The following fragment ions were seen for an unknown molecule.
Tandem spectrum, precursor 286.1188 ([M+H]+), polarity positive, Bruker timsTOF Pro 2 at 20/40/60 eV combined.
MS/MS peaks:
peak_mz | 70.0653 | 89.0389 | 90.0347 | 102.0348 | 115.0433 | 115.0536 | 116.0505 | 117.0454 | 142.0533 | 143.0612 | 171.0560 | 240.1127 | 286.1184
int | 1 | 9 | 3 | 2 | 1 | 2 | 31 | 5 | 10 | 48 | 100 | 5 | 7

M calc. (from [M+H]+): 286.1188 - 1.0073 = 285.1115 Da
Of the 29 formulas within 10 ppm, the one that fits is C15H15N3O3 (+0.6 ppm, RDBE 10).
Explaining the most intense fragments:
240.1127 C14H14N3O+, loss of formic acid (or H2O + CO) (CH2O2)
171.0560 C10H7N2O+, loss of C5H9NO2
143.0612 C9H7N2+, loss of C6H9NO3
142.0533 C9H6N2+, loss of C6H10NO3
116.0505 C8H6N+, loss of C7H10N2O3
90.0347 C6H4N+, loss of C9H12N2O3
89.0389 C7H5+, loss of C8H11N3O3
Formula C15H15N3O3 - structure O=C(O)C1CCCN1C(=O)c1cccc(-n2cccn2)c1.
